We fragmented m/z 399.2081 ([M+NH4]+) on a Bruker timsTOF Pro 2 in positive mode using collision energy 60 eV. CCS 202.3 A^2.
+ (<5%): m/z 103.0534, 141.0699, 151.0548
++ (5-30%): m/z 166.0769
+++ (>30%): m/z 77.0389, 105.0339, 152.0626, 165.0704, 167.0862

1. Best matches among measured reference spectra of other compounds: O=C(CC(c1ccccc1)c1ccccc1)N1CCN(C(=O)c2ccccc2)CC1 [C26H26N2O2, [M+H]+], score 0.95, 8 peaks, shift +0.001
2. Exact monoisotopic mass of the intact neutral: 381.1752
3. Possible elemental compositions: C20H29Cl2N3 (+1.1 ppm), C20H25F2NO4 (-2.3 ppm), C11H27F3N5O4P (-2.6 ppm); 71 CHNOPSFCl formulas within 10 ppm
4. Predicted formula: C20H25F2NO4
5. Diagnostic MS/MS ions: 105.0339 = benzoyl, 77.0389 = phenyl
6. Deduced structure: CC(C)(C)OC(=O)COc1ccc(C(=O)NC2CC3(C2)CC(F)(F)C3)cc1
7. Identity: tert-butyl 2-[4-({6,6-difluorospiro[3.3]heptan-2-yl}carbamoyl)phenoxy]acetate
